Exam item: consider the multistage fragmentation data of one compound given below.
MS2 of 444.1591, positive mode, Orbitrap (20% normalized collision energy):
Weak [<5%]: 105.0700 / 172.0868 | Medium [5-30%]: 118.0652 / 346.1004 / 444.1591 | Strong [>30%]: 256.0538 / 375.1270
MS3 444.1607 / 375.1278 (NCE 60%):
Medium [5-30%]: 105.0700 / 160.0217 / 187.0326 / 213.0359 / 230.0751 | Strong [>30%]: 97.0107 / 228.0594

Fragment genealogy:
C23H22N7OS+, minus C2H3N3 gives C21H19N4OS+
Give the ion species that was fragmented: [M+H]+. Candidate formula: C23H21N7OS. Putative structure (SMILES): Cc1nn(C)c2nc(-c3cccs3)cc(C(=O)NCc3ccccc3Cn3cncn3)c12.
